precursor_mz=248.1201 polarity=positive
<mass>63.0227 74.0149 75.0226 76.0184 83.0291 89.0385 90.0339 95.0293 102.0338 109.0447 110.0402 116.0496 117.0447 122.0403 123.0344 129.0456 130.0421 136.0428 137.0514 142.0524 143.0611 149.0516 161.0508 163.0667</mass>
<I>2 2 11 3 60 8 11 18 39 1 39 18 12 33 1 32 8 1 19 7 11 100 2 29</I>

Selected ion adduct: [M+H]+. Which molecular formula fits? C13H14FN3O. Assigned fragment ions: 163.0667 C9H8FN2+, 149.0516 C8H6FN2+, 102.0338 C7H4N+. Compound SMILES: O=C(CCc1nc2c(F)cccc2[nH]1)NC1CC1. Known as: N-cyclopropyl-3-(4-fluoro-1H-1,3-benzodiazol-2-yl)propanamide. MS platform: Bruker timsTOF Pro 2. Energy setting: 60 eV. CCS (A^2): 155.4.
